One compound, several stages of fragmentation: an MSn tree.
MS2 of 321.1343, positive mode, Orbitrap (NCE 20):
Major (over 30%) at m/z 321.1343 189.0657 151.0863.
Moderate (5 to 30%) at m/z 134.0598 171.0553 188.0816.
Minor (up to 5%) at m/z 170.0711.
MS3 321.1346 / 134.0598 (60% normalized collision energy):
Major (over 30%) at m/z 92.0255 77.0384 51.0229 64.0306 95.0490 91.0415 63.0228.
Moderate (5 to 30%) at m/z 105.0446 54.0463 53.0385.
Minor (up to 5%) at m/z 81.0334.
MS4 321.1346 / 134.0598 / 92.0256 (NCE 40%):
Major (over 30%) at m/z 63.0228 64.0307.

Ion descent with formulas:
C18H17N4O2+, minus C10H9N3O gives C8H8NO+, minus C2H4N gives C6H4O+
Which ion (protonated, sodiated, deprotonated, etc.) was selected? [M+H]+. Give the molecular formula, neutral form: C18H16N4O2. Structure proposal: COc1ccc(C=NNC(=O)c2cc(-c3ccccc3)n[nH]2)cc1.
